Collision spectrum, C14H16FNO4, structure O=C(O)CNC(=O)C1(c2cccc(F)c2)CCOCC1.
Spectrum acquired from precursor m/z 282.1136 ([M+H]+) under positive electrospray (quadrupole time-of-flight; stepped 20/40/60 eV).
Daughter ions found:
Intense, > 30 %:
109.045 [C7H6F+],149.077 [C10H10F+],179.088 [C11H12FO+]
Moderate, 5–30 %:
121.045 [C8H6F+],123.061 [C8H8F+],134.053 [C9H7F+],135.061 [C9H8F+],146.054 [C10H7F+],161.077 [C11H10F+]
Faint, ≤ 5 %:
101.039,103.055,133.046 [C9H6F+]
Ion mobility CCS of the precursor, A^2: 158.7
